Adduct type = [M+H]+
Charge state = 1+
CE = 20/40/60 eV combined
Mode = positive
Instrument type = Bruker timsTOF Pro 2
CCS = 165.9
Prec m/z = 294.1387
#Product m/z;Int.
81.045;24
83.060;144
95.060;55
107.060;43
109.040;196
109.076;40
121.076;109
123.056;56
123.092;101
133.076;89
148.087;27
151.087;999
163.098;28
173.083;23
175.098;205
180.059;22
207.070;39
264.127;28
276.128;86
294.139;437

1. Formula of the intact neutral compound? C13H19N5OS
2. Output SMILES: CC(C)c1nsc(NC2CCOC2c2nccn2C)n1
3. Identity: N-[(2S,3S)-2-(1-methyl-1H-imidazol-2-yl)oxolan-3-yl]-3-(propan-2-yl)-1,2,4-thiadiazol-5-amine
